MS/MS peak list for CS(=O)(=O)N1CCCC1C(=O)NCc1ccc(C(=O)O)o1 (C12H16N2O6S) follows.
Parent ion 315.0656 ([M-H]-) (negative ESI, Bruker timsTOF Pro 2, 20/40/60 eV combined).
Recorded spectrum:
peak_mz & int \\
63.963 & 81 \\
67.018 & 23 \\
78.986 & 633 \\
96.045 & 85 \\
113.072 & 188 \\
193.098 & 1000 \\
271.076 & 209 \\
315.066 & 157 \\
Ion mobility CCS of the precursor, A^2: 167.9
